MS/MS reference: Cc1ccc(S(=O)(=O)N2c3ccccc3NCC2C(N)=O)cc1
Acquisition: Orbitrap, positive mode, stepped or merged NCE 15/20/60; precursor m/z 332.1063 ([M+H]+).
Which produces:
strong (>30%): 133.0759 177.0897
medium (5-30%): 119.0602 132.0681
weak (<5%): 160.0631
